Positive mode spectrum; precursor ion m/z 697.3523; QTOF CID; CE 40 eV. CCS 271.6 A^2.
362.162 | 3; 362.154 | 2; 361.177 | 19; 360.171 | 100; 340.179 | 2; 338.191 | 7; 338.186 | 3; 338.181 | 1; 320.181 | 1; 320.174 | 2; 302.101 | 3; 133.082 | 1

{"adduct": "[2M+Na]+", "formula": "C17H27N3O2S", "fragments": "360.171 C17H27N3NaO2S+"}
